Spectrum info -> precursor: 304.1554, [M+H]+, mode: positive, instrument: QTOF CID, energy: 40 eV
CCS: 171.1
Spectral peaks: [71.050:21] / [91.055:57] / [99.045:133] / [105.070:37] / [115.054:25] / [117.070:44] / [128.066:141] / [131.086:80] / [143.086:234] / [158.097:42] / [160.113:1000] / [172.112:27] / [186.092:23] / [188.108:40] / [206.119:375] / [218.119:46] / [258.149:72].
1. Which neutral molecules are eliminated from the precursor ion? CH2O2 (formic acid (or H2O + CO)) to 258.149
2. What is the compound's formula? C17H21NO4
3. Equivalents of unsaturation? 8
4. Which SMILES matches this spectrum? O=C(C1CCOC1)N1CCC(C(=O)O)(c2ccccc2)CC1
5. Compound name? 1-(oxolane-3-carbonyl)-4-phenylpiperidine-4-carboxylic acid
